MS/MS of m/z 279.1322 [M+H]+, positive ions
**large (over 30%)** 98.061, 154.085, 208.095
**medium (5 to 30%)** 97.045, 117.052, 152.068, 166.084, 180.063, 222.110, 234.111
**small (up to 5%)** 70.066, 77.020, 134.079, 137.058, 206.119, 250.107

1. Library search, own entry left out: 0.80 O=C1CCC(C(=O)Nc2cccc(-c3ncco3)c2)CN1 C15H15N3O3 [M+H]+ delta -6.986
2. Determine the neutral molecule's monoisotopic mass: 278.1242
3. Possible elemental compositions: C15H19FN2S (-1.3 ppm), C12H17F3N2O2 (+2.6 ppm), C12H20F2N2OS (-5.5 ppm), C15H16F2N2O (+6.7 ppm); 16 CHNOPSFCl formulas within 10 ppm
4. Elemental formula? C12H17F3N2O2
5. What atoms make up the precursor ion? C12H18F3N2O2+
6. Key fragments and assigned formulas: 222.110 C10H15F3NO+, 208.095 C9H13F3NO+, 180.063 C7H9F3NO+, 166.084 C7H11F3N+, 154.085 C6H11F3N+, 117.052 C6H7F2+, 98.061 C5H8NO+, 97.045 C6H6F+
7. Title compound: 5-[3-(trifluoromethyl)piperidine-1-carbonyl]piperidin-2-one
8. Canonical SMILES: C1(C(F)(F)F)CCCN(C(=O)C2CCC(=O)NC2)C1
9. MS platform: Bruker timsTOF Pro 2
10. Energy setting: 40 eV
11. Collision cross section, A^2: 157.6
